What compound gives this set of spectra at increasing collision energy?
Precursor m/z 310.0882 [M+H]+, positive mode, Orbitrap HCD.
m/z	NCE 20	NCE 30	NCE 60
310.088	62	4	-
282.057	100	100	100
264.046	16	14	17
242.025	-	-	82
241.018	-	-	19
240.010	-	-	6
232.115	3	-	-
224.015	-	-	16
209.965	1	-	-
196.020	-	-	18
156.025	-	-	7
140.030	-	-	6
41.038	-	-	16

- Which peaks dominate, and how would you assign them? 282.057 C13H10F2NO4+; 264.046 C13H8F2NO3+; 241.018 C10H5F2NO4+; 224.015 C10H4F2NO3+; 196.020 C9H4F2NO2+; 41.038 C3H5+
- Which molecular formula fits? C15H13F2NO4
- Annotation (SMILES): CCOC(=O)c1cn2c3c(c(F)c(F)cc3c1=O)OCC2C
